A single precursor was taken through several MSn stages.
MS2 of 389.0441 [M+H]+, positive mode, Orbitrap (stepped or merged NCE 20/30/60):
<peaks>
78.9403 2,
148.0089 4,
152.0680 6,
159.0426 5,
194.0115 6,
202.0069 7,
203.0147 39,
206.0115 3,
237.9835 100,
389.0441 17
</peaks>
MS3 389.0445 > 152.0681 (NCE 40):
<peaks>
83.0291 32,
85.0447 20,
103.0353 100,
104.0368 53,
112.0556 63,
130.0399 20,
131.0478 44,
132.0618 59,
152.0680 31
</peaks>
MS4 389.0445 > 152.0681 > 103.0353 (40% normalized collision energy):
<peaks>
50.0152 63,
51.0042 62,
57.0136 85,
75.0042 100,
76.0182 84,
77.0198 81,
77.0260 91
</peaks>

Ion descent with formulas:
C15H13ClF3N4OS+ -(C9H4ClN3OS)-> C6H9F3N+ -(CH4FN)-> C5H5F2+
formula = C15H12ClF3N4OS
smiles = O=C(Nc1cnc(-c2ccc(Cl)s2)nc1)N1CC2CC2(C(F)(F)F)C1
